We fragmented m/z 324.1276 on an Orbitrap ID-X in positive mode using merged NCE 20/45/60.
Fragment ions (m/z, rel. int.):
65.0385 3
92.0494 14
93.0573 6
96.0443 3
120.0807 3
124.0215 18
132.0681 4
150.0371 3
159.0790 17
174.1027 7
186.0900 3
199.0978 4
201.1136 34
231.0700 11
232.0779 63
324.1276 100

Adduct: [M+H]+. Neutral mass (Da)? 323.1205. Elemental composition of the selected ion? C17H18N5S+. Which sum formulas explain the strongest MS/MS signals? 232.0779 C11H12N4S+; 231.0700 C11H11N4S+; 201.1136 C11H13N4+; 199.0978 C11H11N4+; 124.0215 C6H6NS+; 120.0807 C8H10N+; 93.0573 C6H7N+; 92.0494 C6H6N+. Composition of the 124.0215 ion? C6H6NS+. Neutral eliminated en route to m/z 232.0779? C6H6N. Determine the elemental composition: C17H17N5S. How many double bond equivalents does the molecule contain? 12. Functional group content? aniline nitrogen; thioether; benzene ring; pyridine. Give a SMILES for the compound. Cc1ccc(N2CCn3c(SCc4ccccn4)nnc32)cc1.
